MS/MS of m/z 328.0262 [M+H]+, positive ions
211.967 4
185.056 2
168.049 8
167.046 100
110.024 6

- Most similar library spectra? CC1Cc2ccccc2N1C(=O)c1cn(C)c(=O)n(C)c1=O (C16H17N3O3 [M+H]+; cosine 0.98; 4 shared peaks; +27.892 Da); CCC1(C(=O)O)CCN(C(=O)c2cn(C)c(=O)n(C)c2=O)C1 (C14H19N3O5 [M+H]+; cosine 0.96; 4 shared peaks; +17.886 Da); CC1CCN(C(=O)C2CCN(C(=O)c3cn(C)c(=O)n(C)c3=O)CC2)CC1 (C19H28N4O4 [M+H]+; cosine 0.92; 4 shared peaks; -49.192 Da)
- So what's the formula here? C13H11Cl2N3O3
- What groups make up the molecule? amide; benzene ring; pyrimidine; aryl chloride
- Which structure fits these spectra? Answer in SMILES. Cn1cc(C(=O)Nc2cccc(Cl)c2Cl)c(=O)n(C)c1=O
- MS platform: Bruker timsTOF Pro 2
- Energy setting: 40 eV
- Collision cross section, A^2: 169.4
